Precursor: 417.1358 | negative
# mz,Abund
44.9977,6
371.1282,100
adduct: [M+HCOO]-
formula: C17H17F5N4
precursor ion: C18H18F5N4O2-
class: Organoheterocyclic compounds > Piperidines > Benzylpiperidines
smiles: Fc1ccc(CN2CCC(Nc3ccc(C(F)(F)F)nn3)CC2)cc1F
instrument: Orbitrap ID-X
collision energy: NCE 20
